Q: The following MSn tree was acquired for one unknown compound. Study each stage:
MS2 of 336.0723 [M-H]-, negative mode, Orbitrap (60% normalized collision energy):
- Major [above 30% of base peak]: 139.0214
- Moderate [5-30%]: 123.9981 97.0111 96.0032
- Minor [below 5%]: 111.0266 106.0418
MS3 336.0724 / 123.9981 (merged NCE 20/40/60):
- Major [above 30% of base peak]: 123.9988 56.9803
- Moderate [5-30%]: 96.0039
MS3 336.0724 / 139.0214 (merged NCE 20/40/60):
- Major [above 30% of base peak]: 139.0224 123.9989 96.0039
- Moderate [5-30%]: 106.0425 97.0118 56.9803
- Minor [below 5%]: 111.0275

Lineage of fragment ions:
C16H18NO3S2-, minus C10H14NO2S gives C6H4OS-
C16H18NO3S2-, minus C9H11NO2S gives C7H7OS-
1. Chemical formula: C16H19NO3S2
2. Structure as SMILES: c1(C(C)=O)ccc(CCNS(=O)(=O)Cc2cccc(C)c2)s1
